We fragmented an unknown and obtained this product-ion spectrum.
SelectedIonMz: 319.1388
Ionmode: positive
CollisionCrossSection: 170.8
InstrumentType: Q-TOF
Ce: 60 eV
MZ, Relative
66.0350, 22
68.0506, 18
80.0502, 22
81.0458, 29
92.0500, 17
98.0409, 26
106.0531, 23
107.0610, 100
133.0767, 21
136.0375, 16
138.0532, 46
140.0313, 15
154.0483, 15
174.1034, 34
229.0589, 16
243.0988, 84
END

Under [M+H]+, neutral M equals 319.1388 - 1.0073 = 318.1315 Da.
formula_candidates=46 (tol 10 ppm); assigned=C13H17F3N4O2; error=+3.7 ppm; rdbe=6
My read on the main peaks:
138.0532 C5H7F3N+, loss of C8H11N3O2
136.0375 C5H5F3N+, loss of C8H13N3O2
106.0531 C6H6N2+, loss of C7H12F3N2O2
92.0500 C6H6N+, loss of C7H12F3N3O2
68.0506 C4H6N+, loss of C9H12F3N3O2
Portions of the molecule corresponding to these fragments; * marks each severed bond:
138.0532 *C1CN(*)CC1C(F)(F)F
136.0375 *C1CN(*)CC1C(F)(F)F
106.0531 *Cc1nc(*)cc(C)n1
Annotation: COCc1nc(C)cc(N2CC(C(N)=O)C(C(F)(F)F)C2)n1, C13H17F3N4O2
Other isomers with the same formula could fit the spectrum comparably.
